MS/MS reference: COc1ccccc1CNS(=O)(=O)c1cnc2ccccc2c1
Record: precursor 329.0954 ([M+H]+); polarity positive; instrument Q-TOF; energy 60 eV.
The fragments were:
> 30 %	91.0549 [C7H7+], 121.0542
5–30 %	77.0393 [C6H5+], 93.0580 [C6H7N+], 103.0549 [C8H7+], 107.0499 [C7H7O+], 117.0587 [C8H7N+], 118.0657 [C8H8N+], 128.0501 [C9H6N+], 129.0576 [C9H7N+], 130.0656 [C9H8N+], 136.0763 [C8H10NO+]
≤ 5 %	93.0705 [C7H9+], 94.0419 [C6H6O+], 102.0469 [C8H6+], 109.0652 [C7H9O+], 120.0450 [C7H6NO+], 146.0604
